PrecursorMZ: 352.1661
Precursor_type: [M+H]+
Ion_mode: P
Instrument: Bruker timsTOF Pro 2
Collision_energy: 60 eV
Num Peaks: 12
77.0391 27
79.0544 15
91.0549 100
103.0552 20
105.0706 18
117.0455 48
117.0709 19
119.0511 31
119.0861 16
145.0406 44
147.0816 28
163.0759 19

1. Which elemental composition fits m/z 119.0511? C8H7O+
2. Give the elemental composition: C20H21N3O3
3. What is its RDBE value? 12
4. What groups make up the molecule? amide, benzene ring, imidazole
5. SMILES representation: CCOc1cc2c(cc1CNC(=O)c1ccc3[nH]cnc3c1)OC(C)C2
6. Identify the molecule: N-[(5-ethoxy-2-methyl-2,3-dihydro-1-benzofuran-6-yl)methyl]-1H-1,3-benzodiazole-5-carboxamide
